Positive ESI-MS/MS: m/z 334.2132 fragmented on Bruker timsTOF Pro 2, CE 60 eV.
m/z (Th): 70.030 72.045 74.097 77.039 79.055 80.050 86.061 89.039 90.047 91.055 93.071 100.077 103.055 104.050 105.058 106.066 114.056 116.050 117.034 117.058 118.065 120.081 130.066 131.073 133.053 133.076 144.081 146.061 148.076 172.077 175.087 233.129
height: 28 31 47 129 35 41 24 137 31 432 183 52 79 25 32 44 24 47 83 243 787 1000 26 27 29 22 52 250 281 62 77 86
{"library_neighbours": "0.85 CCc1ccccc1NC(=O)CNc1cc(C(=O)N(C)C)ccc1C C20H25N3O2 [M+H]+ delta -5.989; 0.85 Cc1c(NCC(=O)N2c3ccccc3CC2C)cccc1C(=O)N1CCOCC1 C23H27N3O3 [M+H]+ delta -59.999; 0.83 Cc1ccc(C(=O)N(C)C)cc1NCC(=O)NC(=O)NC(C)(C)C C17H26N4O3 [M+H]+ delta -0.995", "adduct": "[M+H]+", "formula": "C18H27N3O3", "fragments": "148.076 C9H10NO+, 146.061 C9H8NO+, 120.081 C8H10N+, 118.065 C8H8N+, 91.055 C7H7+", "groups": "amide; aniline nitrogen; benzene ring; morpholine", "smiles": "CCN(CC)C(=O)CNc1cc(C(=O)N2CCOCC2)ccc1C"}
